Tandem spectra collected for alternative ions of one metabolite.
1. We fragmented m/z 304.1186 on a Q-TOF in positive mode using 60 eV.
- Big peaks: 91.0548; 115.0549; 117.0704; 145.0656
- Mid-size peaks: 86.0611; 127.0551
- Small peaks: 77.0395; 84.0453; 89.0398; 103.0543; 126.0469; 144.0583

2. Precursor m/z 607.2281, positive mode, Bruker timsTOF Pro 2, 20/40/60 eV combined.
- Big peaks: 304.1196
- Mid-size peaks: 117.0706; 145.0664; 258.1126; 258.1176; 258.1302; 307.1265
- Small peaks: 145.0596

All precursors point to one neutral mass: 303.1113 from 304.1186 as [M+H]+, 303.1104 from 607.2281 as [2M+H]+.
FORMULA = C16H17NO5
FRAGMENTS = from the [M+H]+ precursor, 145.0656 C10H9O+; 127.0551 C10H7+; 117.0704 C9H9+; 115.0549 C9H7+; 91.0548 C7H7+
SMILES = CC(C(=O)N1CCOC(C(=O)O)C1)c1cc2ccccc2o1
NAME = 4-[2-(1-benzofuran-2-yl)propanoyl]morpholine-2-carboxylic acid
